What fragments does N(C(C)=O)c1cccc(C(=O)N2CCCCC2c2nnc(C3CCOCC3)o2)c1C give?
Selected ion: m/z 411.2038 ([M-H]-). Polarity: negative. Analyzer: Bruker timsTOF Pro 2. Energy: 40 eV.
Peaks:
| M/Z | Int. |
| --- | --- |
| 128.071 | 34 |
| 191.082 | 37 |
| 240.116 | 35 |
| 241.098 | 92 |
| 255.114 | 46 |
| 257.131 | 100 |
| 264.115 | 35 |
| 268.110 | 52 |
| 282.125 | 41 |
| 284.141 | 50 |
| 369.194 | 53 |
| 411.204 | 39 |
